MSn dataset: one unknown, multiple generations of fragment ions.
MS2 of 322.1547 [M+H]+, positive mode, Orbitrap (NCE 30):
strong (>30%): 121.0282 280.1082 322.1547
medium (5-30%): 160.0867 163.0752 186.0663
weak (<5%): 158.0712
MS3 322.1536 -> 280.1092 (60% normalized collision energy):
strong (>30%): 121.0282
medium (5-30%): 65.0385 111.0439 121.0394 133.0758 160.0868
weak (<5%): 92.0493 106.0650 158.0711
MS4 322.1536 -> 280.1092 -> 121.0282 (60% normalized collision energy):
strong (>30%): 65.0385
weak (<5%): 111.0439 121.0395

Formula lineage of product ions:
C19H20N3O2+ -(C3H6)-> C16H14N3O2+ -(C9H9N3)-> C7H5O2+
formula: C19H19N3O2
smiles: CC(C)Oc1ccc(C(=O)Nc2cccc(-c3ccn[nH]3)c2)cc1
